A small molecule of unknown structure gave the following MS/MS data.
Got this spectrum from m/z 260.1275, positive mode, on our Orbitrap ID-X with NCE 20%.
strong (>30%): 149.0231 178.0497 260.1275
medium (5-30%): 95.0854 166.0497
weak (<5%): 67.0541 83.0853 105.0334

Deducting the [M+H]+ adduct from the precursor gives 260.1275 - 1.0073 = 259.1202 Da.
Candidate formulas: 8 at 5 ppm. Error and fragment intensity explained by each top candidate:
C13H19F2NS -1.6 ppm, 99%
C9H18N5O2P +1.6 ppm, 19%
C15H17NO3 -2.4 ppm, 100%
C6H19FN5O3P -2.8 ppm, 25%
C8H14FN7O2 +3.6 ppm, 19%
Equal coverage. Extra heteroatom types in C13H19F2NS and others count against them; C15H17NO3 stands (-2.4 ppm, RDBE 8).
Can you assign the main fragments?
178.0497 C9H8NO3+, loss of C6H10
166.0497 C8H8NO3+, loss of C7H10
149.0231 C8H5O3+, loss of C7H13N
95.0854 C7H11+, loss of C8H7NO3
Correct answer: c1(C(=O)N2CC3C(C2)C3(C)C)ccc(C(=O)O)cc1 with formula C15H17NO3
